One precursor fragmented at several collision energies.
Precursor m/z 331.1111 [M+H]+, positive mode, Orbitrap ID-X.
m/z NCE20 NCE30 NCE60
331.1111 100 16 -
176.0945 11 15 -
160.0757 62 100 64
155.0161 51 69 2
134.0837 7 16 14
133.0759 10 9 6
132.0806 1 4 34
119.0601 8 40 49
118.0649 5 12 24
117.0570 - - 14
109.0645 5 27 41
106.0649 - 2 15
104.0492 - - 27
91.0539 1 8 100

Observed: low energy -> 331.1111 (C17H19N2O3S+) base peak; high energy -> 91.0539 (C7H7+) base peak.
Suggest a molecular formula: C17H18N2O3S. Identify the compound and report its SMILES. Cc1ccc(S(=O)(=O)NC2CC(=O)N(c3ccccc3)C2)cc1.
